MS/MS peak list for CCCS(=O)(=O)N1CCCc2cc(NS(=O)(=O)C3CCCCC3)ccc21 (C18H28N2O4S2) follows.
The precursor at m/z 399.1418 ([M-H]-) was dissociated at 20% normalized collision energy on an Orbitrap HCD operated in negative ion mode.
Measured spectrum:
63.9617 | 96
107.0164 | 999
291.1162 | 537 <C15H19N2O2S->
